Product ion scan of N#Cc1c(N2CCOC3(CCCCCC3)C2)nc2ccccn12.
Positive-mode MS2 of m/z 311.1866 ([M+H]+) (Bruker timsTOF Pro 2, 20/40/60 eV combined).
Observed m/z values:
<mz>67.055 109.101 144.056 158.069 171.067 185.083 203.093 311.187</mz>
<intensity>21 30 25 14 30 63 98 100</intensity>
